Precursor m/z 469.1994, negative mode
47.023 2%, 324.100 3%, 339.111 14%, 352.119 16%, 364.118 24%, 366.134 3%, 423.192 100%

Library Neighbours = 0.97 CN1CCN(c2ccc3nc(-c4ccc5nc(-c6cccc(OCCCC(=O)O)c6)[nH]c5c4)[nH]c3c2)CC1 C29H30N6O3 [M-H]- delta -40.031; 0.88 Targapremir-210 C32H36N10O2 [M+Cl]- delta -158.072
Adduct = [M+HCOO]-
Formula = C25H24N6O
Name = meta-Hoechst
Smiles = CN1CCN(c2ccc3nc(-c4ccc5nc(-c6cccc(O)c6)[nH]c5c4)[nH]c3c2)CC1
Instrument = Orbitrap ID-X, MSn scans merged into one pseudo-MS2
Collision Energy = NCE 15/20/40/60 merged
